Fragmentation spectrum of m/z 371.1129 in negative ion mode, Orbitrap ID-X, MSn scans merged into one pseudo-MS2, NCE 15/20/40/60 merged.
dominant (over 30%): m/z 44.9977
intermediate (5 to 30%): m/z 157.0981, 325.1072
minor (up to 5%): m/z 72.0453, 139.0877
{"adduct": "[M+HCOO]-", "formula": "C14H19ClN4O3", "precursor_ion": "C15H20ClN4O5-", "fragments": "325.1072 C14H18ClN4O3-, 157.0981 C7H13N2O2-", "smiles": "N1(C(=O)NCc2ncccc2Cl)CC(O)C(CC(=O)NC)C1"}
